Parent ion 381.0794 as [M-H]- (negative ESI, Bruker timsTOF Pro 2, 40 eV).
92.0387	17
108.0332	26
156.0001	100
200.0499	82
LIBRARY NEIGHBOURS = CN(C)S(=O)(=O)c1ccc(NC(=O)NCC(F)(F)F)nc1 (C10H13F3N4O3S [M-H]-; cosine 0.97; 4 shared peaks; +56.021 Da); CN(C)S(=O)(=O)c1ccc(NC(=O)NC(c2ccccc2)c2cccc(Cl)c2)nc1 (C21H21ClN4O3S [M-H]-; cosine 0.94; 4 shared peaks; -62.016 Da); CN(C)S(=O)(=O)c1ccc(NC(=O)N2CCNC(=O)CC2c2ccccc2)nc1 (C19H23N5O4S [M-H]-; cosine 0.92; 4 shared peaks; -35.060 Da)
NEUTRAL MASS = 382.0866
CANDIDATE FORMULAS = C16H19ClN4O3S (+0.1 ppm), C9H25Cl2N6O2PS (-2.0 ppm), C13H19FN2O8S (+5.4 ppm), C16H13F3N4O4 (-5.8 ppm), C16H16ClFN4O4 (+5.9 ppm); 183 CHNOPSFCl formulas within 10 ppm
FORMULA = C16H19ClN4O3S
FRAGMENTS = 200.0499 C7H10N3O2S-, 92.0387 C5H4N2-
GROUPS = sulfonamide, urea, benzene ring, pyridine, aryl chloride
SMILES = CC(NC(=O)Nc1ccc(S(=O)(=O)N(C)C)cn1)c1cccc(Cl)c1
